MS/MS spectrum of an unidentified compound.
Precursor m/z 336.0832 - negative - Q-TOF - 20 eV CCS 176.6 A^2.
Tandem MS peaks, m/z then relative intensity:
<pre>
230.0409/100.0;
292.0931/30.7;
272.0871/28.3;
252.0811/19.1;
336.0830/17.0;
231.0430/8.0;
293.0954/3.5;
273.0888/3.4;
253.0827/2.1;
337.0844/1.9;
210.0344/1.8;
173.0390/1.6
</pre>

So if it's [M-H]-, the molecule itself is 336.0832 + 1.0073 = 337.0905 Da.
Searched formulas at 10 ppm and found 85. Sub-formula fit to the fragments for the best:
C12H17F2N3O4S -0.9 ppm, 97%
C13H21FNO4PS -2.4 ppm, 97%
C14H18ClF2NO4 +3.7 ppm, 97%
C13H18F2NO5P +4.2 ppm, 97%
C12H17F2N3O4S and C14H18ClF2NO4 tie on the fragments. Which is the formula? C12H17F2N3O4S (-0.9 ppm, RDBE 5).
Diagnostic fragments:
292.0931 C11H16F2N3O2S-, loss of carbon dioxide (CO2)
272.0871 C11H15FN3O2S-, loss of CHFO2
252.0811 C11H14N3O2S-, loss of CH2F2O2
230.0409 C8H9FN3O2S-, loss of C4H7FO2
Pieces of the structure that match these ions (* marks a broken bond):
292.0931 *C1CN(S(=O)(=O)c2cn(C(C)C)cn2)CCC1(F)F
Structure: O=S(=O)(c1cn(C(C)C)cn1)N1CCC(F)(F)C(C(=O)O)C1 (C12H17F2N3O4S).
